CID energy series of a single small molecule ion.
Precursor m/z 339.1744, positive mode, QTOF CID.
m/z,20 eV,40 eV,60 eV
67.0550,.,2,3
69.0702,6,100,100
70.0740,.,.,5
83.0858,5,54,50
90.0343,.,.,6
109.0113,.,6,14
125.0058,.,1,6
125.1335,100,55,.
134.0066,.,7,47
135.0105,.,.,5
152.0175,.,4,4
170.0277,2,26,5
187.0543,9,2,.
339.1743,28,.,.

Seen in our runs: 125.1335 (C9H17+) tops the low-energy scan, 69.0702 (C5H9+) tops the high-energy scan.
ADDUCT: [M+H]+
FRAGMENTS: 170.0277 C7H8NO2S+; 134.0066 C7H4NS+; 125.1335 C9H17+; 109.0113 C6H5S+; 83.0858 C6H11+; 69.0702 C5H9+
FORMULA: C17H26N2O3S
SMILES: CC1CCC(C)(C(=O)NCc2ccccc2S(N)(=O)=O)C1(C)C
